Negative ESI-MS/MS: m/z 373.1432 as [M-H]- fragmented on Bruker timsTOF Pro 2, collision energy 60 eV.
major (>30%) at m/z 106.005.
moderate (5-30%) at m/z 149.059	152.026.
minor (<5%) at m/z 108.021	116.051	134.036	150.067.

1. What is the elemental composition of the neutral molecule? C19H23ClN4O2
2. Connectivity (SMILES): CC(C)c1nc(C#N)c(NCC(c2ccccc2Cl)N2CCOCC2)o1
